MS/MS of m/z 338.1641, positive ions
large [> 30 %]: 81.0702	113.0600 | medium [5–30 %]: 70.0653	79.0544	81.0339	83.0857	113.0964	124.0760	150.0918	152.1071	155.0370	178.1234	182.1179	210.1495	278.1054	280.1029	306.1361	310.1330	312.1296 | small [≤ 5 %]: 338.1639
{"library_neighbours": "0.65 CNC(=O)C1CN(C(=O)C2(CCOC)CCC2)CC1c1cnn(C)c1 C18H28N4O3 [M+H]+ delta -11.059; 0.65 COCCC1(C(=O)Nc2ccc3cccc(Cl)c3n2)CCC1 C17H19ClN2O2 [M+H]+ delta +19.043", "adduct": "[M+H]+", "neutral_mass": "337.1557", "formula": "C17H24ClN3O2", "fragments": "310.1330 C15H21ClN3O2+, 278.1054 C14H17ClN3O+, 210.1495 C12H20NO2+, 182.1179 C10H16NO2+, 150.0918 C9H12NO+, 113.0600 C6H9O2+, 81.0702 C6H9+, 79.0544 C6H7+", "rdbe": "7", "smiles": "COCCC1(C(=O)N2CCN(c3ccncc3Cl)CC2)CCC1", "instrument": "Bruker timsTOF Pro 2", "collision_energy": "40 eV", "ccs": "180.9"}
